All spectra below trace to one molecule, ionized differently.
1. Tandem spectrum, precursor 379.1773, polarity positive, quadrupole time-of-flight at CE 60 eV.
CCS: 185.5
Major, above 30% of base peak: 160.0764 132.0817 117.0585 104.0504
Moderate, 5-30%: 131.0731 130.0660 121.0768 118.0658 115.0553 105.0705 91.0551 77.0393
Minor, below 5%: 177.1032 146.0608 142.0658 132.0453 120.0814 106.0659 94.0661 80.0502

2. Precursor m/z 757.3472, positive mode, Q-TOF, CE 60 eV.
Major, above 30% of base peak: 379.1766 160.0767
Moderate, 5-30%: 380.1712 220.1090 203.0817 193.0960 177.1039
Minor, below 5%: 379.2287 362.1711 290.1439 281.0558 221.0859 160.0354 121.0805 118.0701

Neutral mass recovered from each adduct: 378.1700 from 379.1773 as [M+H]+; 378.1700 from 757.3472 as [2M+H]+.
Q: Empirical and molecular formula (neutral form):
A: C21H22N4O3
Q: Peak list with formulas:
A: from the [M+H]+ precursor, 160.0764 C10H10NO+, 132.0817 C9H10N+, 118.0658 C8H8N+, 117.0585 C8H7N+, 104.0504 C7H6N+
Q: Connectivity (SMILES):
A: CN1C(=O)CC(C(=O)NC2CC(=O)N(c3ccccc3)C2)C1c1cccnc1
